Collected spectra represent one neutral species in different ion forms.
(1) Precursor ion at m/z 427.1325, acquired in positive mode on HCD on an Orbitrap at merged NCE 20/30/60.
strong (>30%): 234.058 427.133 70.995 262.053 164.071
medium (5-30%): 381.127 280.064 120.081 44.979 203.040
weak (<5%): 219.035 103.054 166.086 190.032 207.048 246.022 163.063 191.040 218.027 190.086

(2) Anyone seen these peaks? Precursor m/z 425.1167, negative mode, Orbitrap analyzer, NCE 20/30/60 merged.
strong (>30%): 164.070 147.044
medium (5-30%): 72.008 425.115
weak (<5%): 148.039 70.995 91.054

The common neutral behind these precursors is 426.1252 from 427.1325 as [M+H]+, 426.1240 from 425.1167 as [M-H]-.
Provide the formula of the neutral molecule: C22H22N2O5S
Can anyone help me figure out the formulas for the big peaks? from the [M+H]+ precursor, 381.127 C21H21N2O3S+, 262.053 C13H12NO3S+, 234.058 C12H12NO2S+, 164.071 C9H10NO2+, 120.081 C8H10N+
Give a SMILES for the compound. COc1ccc(-c2nc(CC(=O)NC(Cc3ccccc3)C(=O)O)cs2)cc1OC
